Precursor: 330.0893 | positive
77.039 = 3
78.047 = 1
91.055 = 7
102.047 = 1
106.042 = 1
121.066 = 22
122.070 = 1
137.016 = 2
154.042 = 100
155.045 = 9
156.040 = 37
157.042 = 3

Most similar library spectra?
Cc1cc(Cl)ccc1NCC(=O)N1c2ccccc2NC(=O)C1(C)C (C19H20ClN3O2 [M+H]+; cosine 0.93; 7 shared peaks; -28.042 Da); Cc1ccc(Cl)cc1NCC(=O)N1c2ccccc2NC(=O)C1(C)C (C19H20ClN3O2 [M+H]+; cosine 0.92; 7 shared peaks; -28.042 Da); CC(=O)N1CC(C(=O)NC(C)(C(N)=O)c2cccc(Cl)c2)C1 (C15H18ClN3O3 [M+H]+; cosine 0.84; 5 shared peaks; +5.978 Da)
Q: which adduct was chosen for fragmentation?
[M+H-NH3]+
So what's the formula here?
C18H19ClN2O3
Functional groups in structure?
amide; methoxy; benzene ring; aryl chloride
Structure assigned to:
2-(3-chlorophenyl)-2-[2-(3-methoxyphenyl)acetamido]propanamide
Which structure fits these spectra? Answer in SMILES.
COc1cccc(CC(=O)NC(C)(C(N)=O)c2cccc(Cl)c2)c1
Which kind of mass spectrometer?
Bruker timsTOF Pro 2
CE:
20/40/60 eV combined
Collision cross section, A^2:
175.7
